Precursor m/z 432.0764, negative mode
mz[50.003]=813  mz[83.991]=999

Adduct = [M+Cl]-
Formula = C18H18F3N3O2S
Name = N2-CYCLOPENTYL-N4-{[3-(TRIFLUOROMETHYL)PHENYL]METHYL}-1,3-THIAZOLE-2,4-DICARBOXAMIDE
Smiles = O=C(NCc1cccc(C(F)(F)F)c1)c1csc(C(=O)NC2CCCC2)n1
Instrument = Orbitrap ID-X
Collision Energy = NCE 60
